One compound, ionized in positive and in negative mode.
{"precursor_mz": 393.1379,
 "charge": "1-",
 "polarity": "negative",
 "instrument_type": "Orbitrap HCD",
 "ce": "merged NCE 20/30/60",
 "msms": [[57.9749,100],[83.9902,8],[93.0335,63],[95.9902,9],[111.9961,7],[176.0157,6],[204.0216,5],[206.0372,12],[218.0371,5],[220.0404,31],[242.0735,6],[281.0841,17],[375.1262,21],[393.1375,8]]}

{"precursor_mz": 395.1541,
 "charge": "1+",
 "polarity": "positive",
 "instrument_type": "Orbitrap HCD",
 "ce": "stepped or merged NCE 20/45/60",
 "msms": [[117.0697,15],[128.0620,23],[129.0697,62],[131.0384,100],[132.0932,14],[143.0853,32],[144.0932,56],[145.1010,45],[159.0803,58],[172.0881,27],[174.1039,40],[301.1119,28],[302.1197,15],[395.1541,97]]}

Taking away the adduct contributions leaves 394.1452 from 393.1379 as [M-H]-; 394.1468 from 395.1541 as [M+H]+.
Formula	C21H22N4O2S
Fragments	from the [M-H]- precursor, 375.1262 C21H19N4OS-; 111.9961 C3H2N3S-; 93.0335 C6H5O-
Smiles	Nn1c(COc2ccccc2)nnc1SCC(=O)c1ccc2c(c1)CCCC2
